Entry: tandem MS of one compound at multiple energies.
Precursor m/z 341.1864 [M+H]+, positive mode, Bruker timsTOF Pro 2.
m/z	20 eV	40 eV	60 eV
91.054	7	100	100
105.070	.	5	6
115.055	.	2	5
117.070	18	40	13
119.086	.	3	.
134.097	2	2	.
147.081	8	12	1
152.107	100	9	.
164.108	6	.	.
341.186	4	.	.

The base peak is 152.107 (C9H14NO+) when the collision energy is low and 91.054 (C7H7+) when it is high.
1. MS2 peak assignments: 152.107 C9H14NO+, 147.081 C10H11O+, 117.070 C9H9+, 91.054 C7H7+
2. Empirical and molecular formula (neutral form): C20H24N2O3
3. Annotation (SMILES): CC(NC(=O)NC(CO)Cc1ccccc1)C1COc2ccccc21
